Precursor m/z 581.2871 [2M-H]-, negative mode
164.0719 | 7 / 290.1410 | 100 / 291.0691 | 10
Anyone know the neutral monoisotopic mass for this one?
291.1471
What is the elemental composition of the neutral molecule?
C16H21NO4
Assign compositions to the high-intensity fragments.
290.1410 C16H20NO4-, 164.0719 C9H10NO2-
Tentative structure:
C(=O)(O)CCc1cccc(NC(=O)CC2CCCCO2)c1
Instrument:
Bruker timsTOF Pro 2
Which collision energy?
20/40/60 eV combined
Collision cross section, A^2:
223.8
